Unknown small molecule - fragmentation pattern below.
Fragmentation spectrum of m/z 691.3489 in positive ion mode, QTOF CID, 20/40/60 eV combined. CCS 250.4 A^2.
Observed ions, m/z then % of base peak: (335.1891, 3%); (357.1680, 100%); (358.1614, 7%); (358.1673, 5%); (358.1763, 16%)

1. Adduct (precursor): [2M+Na]+
2. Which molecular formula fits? C20H22N4O
3. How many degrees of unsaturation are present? 12
4. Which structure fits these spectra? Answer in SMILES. CC(=O)Nc1ccc(CNCCc2ccc(-n3cccn3)cc2)cc1
